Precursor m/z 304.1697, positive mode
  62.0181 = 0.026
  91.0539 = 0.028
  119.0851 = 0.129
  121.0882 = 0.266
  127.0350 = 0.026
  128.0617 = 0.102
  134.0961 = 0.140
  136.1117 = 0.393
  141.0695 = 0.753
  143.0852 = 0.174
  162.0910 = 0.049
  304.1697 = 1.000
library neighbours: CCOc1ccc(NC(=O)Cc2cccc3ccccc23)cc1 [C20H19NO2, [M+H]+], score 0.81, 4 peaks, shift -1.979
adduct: [M+H]+
neutral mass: 303.1623
formula: C21H21NO
diagnostic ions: 91.0539 = benzyl/tropylium
smiles: Cc1cc(C)c(NC(=O)Cc2cccc3ccccc23)c(C)c1
name: N-mesityl-2-(1-naphthyl)acetamide
instrument: Orbitrap ID-X
collision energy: merged NCE 20/45/60
